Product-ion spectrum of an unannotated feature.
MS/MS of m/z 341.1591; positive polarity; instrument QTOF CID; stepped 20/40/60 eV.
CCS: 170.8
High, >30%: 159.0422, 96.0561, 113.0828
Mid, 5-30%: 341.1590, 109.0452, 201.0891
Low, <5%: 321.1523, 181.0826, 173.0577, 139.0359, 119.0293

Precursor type [M+H]+; M(neutral) = 341.1591 - 1.0073 = 340.1518 Da.
Got 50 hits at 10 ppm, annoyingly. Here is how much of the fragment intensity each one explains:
C11H17FN10O2 -0.5 ppm, 100%
C13H20F4N4O2 -1.2 ppm, 98%
C16H19F3N4O +2.1 ppm, 100%
C14H24F3N2O2P -2.7 ppm, 98%
C12H26FN4O2PS +5.9 ppm, 99%
Fragment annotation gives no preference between C16H19F3N4O and C11H17FN10O2; C16H19F3N4O is the formula (+2.1 ppm, RDBE 8).
Fragment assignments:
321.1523 C16H19F2N4O+, loss of hydrogen fluoride (FH)
201.0891 C11H12F3+, loss of C5H8N4O
159.0422 C8H6F3+, loss of C8H14N4O
113.0828 C4H9N4+, loss of C12H11F3O
109.0452 C7H6F+, loss of C9H14F2N4O
96.0561 C4H6N3+, loss of C12H14F3NO
Structural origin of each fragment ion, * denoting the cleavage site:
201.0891 *C(CC)Cc1ccc(C(F)(F)F)cc1
159.0422 *Cc1ccc(C(F)(F)F)cc1
113.0828 *NC(C)c1nc[nH]n1
96.0561 *C(C)c1nc[nH]n1
Top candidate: N-[1-(1H-1,2,4-triazol-3-yl)ethyl]-2-{[4-(trifluoromethyl)phenyl]methyl}butanamide, C16H19F3N4O, SMILES CCC(Cc1ccc(C(F)(F)F)cc1)C(=O)NC(C)c1nc[nH]n1
Stereo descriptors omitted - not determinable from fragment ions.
